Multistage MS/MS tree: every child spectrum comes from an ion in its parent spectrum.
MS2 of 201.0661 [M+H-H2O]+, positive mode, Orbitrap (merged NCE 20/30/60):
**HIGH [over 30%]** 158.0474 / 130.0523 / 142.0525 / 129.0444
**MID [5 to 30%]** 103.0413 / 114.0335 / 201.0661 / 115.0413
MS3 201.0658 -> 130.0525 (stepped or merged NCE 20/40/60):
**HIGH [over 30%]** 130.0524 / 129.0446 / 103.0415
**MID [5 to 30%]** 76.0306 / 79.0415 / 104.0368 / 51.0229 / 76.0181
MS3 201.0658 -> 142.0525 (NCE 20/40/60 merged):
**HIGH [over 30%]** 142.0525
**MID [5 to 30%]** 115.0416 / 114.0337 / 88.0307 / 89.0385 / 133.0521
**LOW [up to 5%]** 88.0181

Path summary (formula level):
C11H9N2O2+ -(C3H3O2)-> C8H6N2+
C11H9N2O2+ -(C2H3O2)-> C9H6N2+
formula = C11H10N2O3
smiles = COc1ccc(-n2ccc(C(=O)O)n2)cc1
